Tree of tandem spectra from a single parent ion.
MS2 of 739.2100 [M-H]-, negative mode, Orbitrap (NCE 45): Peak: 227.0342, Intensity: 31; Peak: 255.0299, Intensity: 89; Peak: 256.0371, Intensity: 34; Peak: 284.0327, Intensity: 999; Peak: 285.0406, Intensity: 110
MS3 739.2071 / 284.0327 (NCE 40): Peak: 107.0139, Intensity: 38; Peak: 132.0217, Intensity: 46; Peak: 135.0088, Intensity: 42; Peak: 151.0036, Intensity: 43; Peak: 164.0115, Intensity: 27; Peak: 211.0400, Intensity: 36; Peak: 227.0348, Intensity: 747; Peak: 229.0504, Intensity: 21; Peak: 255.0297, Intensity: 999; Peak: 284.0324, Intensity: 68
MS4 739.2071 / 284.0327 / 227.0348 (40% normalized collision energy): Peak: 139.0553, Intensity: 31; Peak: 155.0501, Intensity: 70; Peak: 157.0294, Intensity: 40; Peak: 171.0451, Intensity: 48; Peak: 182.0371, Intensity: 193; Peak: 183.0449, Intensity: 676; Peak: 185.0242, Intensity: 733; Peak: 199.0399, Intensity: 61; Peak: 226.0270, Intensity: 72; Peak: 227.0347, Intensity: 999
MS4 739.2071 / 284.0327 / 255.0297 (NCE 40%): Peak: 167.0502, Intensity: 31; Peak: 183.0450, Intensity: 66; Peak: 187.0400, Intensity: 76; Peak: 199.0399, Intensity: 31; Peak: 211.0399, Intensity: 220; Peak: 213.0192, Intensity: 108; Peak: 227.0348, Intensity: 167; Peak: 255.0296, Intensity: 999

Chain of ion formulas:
C33H39O19-, minus C18H31O13 gives C15H8O6-, minus CHO gives C14H7O5-
FORMULA: C33H40O19
NP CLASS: Shikimates and Phenylpropanoids; Flavonoids; Flavonols
SMILES: CC1OC(OCC2OC(Oc3c(-c4ccc(O)cc4)oc4cc(O)cc(O)c4c3=O)C(OC3OC(C)C(O)C(O)C3O)C(O)C2O)C(O)C(O)C1O
NAME: Clitorin
